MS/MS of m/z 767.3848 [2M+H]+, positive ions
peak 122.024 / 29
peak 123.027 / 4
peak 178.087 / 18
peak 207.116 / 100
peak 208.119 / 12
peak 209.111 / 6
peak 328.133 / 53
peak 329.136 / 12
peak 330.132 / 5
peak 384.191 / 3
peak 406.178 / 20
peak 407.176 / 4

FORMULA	C18H29N3O4S
FRAGMENTS	207.116 C8H19N2O2S+; 178.087 C10H12NO2+; 122.024 C6H4NO2+
SMILES	CC(C)COc1ncccc1C(=O)N1CCCC(CN(C)S(C)(=O)=O)C1
NAME	N-methyl-N-({1-[2-(2-methylpropoxy)pyridine-3-carbonyl]piperidin-3-yl}methyl)methanesulfonamide
INSTRUMENT	Bruker timsTOF Pro 2
COLLISION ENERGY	60 eV
CCS	268.9
